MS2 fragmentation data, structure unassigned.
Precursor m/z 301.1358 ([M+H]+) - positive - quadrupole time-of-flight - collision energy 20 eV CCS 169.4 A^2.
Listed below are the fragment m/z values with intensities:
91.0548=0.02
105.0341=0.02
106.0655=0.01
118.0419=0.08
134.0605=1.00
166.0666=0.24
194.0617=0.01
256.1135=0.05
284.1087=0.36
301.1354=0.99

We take [M+H]+, so the intact neutral weighs 301.1358 - 1.0073 = 300.1285 Da.
formula_candidates=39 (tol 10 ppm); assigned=C17H17FN2O2; error=+3.7 ppm; rdbe=10
Consistent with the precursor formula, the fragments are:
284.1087 C17H15FNO2+, loss of ammonia (H3N)
256.1135 C16H15FNO+, loss of formamide (or NH3 + CO) (CH3NO)
166.0666 C9H9FNO+, loss of C8H9NO
134.0605 C8H8NO+, loss of C9H10FNO
118.0419 C8H6O+, loss of C9H12FN2O
Likely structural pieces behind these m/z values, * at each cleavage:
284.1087 *Cc1ccc(C(=O)N2CC(C)Oc3cc(F)ccc32)cc1
166.0666 *N1CC(C)Oc2cc(F)ccc21
134.0605 *C(=O)c1ccc(CN)cc1
118.0419 *Cc1ccc(C(*)=O)cc1
Taken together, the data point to CC1CN(C(=O)c2ccc(CN)cc2)c2ccc(F)cc2O1 (C17H17FN2O2).
